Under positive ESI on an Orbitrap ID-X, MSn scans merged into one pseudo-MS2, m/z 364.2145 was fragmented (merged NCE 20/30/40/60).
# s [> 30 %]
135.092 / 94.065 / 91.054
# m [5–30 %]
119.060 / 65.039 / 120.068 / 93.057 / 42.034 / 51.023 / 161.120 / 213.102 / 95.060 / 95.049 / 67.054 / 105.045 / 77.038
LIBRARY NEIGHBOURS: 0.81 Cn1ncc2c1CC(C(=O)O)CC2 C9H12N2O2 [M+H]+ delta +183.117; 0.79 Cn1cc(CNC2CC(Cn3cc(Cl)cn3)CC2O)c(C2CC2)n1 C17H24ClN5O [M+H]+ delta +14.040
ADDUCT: [M+H]+
FORMULA: C21H25N5O
FRAGMENTS: 135.092 C8H11N2+, 120.068 C7H8N2+, 119.060 C7H7N2+, 94.065 C6H8N+, 93.057 C6H7N+, 91.054 C7H7+, 51.023 C4H3+, 42.034 C2H4N+
DIAGNOSTIC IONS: 91.054 = benzyl/tropylium, 77.038 = phenyl
SMILES: C(C)c1c(C(=O)NC2CCCc3nn(C)cc32)cnn1Cc1ccccc1
